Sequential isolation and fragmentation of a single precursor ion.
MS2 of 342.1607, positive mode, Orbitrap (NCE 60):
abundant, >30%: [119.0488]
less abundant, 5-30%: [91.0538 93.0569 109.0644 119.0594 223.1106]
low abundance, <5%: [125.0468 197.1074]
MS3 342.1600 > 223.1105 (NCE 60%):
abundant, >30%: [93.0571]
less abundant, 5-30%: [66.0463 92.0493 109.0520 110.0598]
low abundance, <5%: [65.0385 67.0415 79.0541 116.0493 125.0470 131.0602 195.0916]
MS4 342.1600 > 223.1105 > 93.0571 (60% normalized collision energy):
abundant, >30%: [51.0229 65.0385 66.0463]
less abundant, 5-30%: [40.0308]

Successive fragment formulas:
C22H20N3O+ -(C8H7O)-> C14H13N3+ -(C8H6N2)-> C6H7N+
Question: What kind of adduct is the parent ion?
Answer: [M+H]+
Question: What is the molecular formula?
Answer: C22H19N3O
Question: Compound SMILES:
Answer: Cc1cccc(C(=O)Nc2c(-c3ccccc3)nc3cc(C)ccn23)c1
